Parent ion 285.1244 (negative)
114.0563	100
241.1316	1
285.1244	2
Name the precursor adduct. [M-H]-
What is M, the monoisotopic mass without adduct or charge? 286.1317
Which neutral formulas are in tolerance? C16H18N2O3 (-0.2 ppm), C12H22F3O2P (+2.5 ppm), C13H25ClF2S (-5.9 ppm), C16H21ClF2 (+5.9 ppm), C14H23O4P (-6.0 ppm); 31 CHNOPSFCl formulas within 10 ppm
Chemical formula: C16H18N2O3
Name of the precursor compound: (2R)-1-[(5-methyl-2-phenyl-1,3-oxazol-4-yl)methyl]pyrrolidine-2-carboxylic acid
Write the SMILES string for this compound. Cc1oc(-c2ccccc2)nc1CN1CCCC1C(=O)O
MS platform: Bruker timsTOF Pro 2
Collision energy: 20/40/60 eV combined
Collision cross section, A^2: 177.3
